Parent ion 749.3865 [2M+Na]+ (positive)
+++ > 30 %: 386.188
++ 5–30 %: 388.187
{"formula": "C19H29N3O2S", "rdbe": "7", "instrument": "Bruker timsTOF Pro 2", "collision_energy": "20 eV", "ccs": "268.1"}
